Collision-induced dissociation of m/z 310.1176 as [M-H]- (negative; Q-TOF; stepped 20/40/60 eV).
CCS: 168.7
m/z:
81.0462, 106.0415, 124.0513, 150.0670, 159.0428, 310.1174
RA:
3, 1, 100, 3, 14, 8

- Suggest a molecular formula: C15H16F3N3O
- Propose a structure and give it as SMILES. CC(Cc1ccc(C(F)(F)F)cc1)NC(=O)Cc1ncc[nH]1
